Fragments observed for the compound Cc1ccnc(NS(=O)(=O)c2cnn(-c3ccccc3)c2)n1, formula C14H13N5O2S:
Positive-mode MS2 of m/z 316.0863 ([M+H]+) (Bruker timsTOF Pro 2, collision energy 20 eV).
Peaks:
1) 316.087 [100] = C14H14N5O2S+
2) 145.076 [97] = C9H9N2+
3) 172.018 [43]
4) 154.123 [23]
5) 207.023 [14] = C9H7N2O2S+
Ion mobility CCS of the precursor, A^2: 174.9
